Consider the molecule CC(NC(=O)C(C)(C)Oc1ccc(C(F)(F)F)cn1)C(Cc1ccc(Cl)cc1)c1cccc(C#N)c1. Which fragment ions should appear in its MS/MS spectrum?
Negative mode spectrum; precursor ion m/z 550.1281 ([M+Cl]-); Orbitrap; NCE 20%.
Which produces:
(162.017 100%) "C6H3F3NO-"|(240.059 9%)|(428.114 25%)|(514.150 39%) "C27H24ClF3N3O2-"|(550.128 41%)
